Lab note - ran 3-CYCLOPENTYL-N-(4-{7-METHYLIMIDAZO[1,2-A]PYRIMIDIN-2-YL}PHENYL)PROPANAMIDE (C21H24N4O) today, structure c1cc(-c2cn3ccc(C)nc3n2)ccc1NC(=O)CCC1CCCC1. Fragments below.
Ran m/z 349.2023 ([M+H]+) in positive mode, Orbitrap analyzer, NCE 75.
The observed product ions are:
(55.054 8) <C4H7+>; (79.054 5) <C6H7+>; (106.065 21) <C7H8N+>; (132.068 6); (197.094 28); (198.102 16); (208.087 8) <C13H10N3+>; (224.105 60); (225.113 100) <C13H13N4+>; (226.097 27); (265.108 12) <C15H13N4O+>; (349.202 7) <C21H25N4O+>
